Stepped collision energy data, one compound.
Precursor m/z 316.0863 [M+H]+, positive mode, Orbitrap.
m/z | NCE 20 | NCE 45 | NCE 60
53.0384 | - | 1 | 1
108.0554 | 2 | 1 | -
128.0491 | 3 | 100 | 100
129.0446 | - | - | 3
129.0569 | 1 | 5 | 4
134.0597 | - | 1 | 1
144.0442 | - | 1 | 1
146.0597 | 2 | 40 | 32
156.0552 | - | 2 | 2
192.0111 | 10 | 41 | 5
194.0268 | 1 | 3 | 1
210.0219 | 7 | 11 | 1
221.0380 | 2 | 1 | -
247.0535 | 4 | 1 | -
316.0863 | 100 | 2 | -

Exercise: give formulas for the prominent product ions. 192.0111 C9H6NO2S+. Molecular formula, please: C14H13N5O2S. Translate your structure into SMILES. O=S(=O)(c1cccc2cccnc12)N1CC(n2nccn2)C1.
